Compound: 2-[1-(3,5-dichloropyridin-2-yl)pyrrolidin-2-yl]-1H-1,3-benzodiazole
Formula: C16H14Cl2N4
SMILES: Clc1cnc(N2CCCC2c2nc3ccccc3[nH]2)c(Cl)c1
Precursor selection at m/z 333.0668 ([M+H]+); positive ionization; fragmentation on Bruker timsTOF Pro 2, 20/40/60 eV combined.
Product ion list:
tall [over 30%]: 171.0926 [C11H11N2+] / 215.0146 [C9H9Cl2N2+] / 333.0671 [C16H15Cl2N4+]
medium [5 to 30%]: 119.0613 / 145.9566 [C5H2Cl2N+] / 156.0690 [C10H8N2+] / 172.9674 [C6H3Cl2N2+] / 199.9911 [C8H6Cl2N2+]
short [up to 5%]: 169.0770 / 174.9835 [C6H5Cl2N2+] / 179.0384
Ion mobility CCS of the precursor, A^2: 174.9
